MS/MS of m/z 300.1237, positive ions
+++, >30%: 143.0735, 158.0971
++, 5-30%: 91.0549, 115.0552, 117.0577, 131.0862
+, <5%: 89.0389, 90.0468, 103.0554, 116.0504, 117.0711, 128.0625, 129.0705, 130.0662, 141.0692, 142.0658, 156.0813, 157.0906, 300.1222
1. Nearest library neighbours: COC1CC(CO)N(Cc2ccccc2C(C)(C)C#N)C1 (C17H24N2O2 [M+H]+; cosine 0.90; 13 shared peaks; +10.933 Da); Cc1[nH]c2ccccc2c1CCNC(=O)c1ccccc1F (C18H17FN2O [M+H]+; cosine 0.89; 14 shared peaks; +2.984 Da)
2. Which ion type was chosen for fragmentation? [M+H]+
3. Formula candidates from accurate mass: C11H23Cl2N3O2 (-1.0 ppm), C17H17NO4 (+2.2 ppm), C8H22N5O3PS (-5.6 ppm), C10H14FN7O3 (+7.4 ppm), C14H21NO4S (-9.0 ppm); 33 CHNOPSFCl formulas within 10 ppm
4. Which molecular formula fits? C17H17NO4
5. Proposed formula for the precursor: C17H18NO4+
6. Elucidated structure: CC(C)(C#N)c1ccccc1COc1coc(CO)cc1=O
7. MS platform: Bruker timsTOF Pro 2
8. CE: stepped 20/40/60 eV
9. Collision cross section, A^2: 240.4
